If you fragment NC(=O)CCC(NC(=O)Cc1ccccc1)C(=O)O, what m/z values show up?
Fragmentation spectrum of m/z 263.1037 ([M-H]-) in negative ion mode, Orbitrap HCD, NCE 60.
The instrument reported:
-----
41.9981   1.00 CNO-
58.0293   0.16 C2H4NO-
74.0242   0.27 C2H4NO2-
84.0450   0.39 C4H6NO-
101.0714   0.20 C4H9N2O-
109.0401   0.56 C5H5N2O-
127.0506   0.77 C5H7N2O2-
128.0347   0.28 C5H6NO3-
145.0612   0.27 C5H9N2O3-
-----
